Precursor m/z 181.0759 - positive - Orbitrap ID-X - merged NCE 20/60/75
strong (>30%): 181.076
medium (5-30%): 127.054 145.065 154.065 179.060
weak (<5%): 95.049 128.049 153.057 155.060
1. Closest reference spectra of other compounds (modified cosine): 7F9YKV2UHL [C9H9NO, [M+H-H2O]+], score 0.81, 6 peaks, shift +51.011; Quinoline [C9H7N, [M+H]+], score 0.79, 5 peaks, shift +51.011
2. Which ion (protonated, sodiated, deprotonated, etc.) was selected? [M+H]+
3. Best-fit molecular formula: C12H8N2
4. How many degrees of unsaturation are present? 10
5. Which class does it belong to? Organoheterocyclic compounds > Phenanthrolines
6. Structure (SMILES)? c1cnc2c(c1)ccc1cccnc12
7. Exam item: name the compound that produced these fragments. 1,10-phenanthroline
